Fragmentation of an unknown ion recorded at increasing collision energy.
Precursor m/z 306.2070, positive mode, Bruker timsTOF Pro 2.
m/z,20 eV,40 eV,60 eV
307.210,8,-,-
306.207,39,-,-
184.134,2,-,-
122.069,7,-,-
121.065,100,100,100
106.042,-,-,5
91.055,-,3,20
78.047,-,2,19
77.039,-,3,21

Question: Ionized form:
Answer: [M+H]+
Question: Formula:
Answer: C18H27NO3
Question: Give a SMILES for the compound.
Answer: CCOC1CC(O)C12CCN(Cc1ccc(OC)cc1)CC2
